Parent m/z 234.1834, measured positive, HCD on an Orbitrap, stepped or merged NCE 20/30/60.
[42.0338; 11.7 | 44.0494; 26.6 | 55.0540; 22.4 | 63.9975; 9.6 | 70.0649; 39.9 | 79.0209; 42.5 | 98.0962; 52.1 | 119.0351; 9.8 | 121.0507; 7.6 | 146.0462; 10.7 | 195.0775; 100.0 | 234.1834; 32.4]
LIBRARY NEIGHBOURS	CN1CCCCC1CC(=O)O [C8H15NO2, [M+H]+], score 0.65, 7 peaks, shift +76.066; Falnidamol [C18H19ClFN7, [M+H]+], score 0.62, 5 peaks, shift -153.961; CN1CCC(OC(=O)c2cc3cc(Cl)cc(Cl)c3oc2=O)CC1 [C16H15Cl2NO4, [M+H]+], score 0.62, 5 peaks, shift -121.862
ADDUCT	[M+Na]+
FORMULA	C13H25NO
PRECURSOR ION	C13H25NNaO+
FRAGMENTS	98.0962 C6H12N+, 70.0649 C4H8N+, 55.0540 C4H7+, 44.0494 C2H6N+, 42.0338 C2H4N+
CLASS	Lipids and lipid-like molecules > Prenol lipids > Monoterpenoids
SMILES	CCNC(=O)C1CC(C)CCC1C(C)C
NAME	Ethyl menthane carboxamide
